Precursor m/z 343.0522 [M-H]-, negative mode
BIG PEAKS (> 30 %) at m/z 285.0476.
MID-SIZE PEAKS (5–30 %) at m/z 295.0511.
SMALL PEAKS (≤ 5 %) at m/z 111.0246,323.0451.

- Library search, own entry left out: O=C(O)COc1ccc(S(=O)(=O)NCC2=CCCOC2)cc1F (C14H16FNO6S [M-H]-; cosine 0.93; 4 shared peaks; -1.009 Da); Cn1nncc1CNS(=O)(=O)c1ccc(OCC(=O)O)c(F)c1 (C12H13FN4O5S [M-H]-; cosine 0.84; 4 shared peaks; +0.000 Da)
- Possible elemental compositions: C12H13FN4O5S (+1.2 ppm), C9H12ClF3N6O3 (-4.9 ppm), C16H5FN8O (+7.1 ppm), C9H15Cl2FN6O3 (+8.2 ppm); 120 CHNOPSFCl formulas within 10 ppm
- Empirical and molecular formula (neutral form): C12H13FN4O5S
- Annotated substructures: carboxylic acid; sulfonamide; benzene ring; aryl fluoride
- Best-matching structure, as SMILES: Cn1ncnc1CNS(=O)(=O)c1ccc(OCC(=O)O)c(F)c1
- Which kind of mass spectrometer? Bruker timsTOF Pro 2
- Energy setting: 20 eV
- Collision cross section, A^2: 168.7
